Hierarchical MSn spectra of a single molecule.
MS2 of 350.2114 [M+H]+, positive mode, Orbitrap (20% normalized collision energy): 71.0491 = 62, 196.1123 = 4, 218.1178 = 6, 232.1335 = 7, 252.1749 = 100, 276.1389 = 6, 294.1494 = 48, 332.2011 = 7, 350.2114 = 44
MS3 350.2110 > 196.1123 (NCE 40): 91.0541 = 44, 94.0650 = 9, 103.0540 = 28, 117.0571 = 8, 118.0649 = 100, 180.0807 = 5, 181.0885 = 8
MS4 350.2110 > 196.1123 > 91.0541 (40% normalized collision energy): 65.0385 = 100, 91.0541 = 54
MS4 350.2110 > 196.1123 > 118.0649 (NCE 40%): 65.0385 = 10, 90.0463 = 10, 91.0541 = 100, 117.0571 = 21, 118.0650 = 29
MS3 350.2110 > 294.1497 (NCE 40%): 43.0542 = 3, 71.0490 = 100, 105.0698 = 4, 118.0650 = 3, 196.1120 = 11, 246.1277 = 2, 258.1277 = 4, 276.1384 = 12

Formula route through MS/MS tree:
C23H28NO2+ -(C9H14O2)-> C14H14N+ -(C7H7N)-> C7H7+
C23H28NO2+ -(C9H14O2)-> C14H14N+ -(C6H6)-> C8H8N+
C23H28NO2+ -(C4H8)-> C19H20NO2+
{"formula": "C23H27NO2", "smiles": "CC1(c2ccccc2)CC(C)(C)N(C(=O)C2CCCO2)c2ccccc21"}
